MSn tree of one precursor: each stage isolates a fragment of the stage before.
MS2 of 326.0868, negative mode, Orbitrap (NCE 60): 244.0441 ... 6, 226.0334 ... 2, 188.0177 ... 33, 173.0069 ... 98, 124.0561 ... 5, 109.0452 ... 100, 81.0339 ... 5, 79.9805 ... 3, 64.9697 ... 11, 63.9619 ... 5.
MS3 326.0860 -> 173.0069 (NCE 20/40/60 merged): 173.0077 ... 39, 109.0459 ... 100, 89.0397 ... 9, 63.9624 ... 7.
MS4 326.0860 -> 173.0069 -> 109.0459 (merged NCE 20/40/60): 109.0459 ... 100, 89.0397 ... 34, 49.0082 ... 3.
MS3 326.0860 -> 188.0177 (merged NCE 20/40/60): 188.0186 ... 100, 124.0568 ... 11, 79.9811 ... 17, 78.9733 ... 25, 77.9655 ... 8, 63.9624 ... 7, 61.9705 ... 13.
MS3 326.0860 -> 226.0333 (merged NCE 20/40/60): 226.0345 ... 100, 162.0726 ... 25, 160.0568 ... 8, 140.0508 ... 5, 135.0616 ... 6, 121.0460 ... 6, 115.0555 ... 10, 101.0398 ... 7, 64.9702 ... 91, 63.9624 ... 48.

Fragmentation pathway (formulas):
C15H17FNO4S- -(C5H11FO3)-> C10H6NOS-
By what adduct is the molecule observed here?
[M-H]-
Formula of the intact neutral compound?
C15H18FNO4S
Predicted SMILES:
Cc1cc(F)ccc1S(=O)(=O)NCC(C)(O)Cc1ccco1
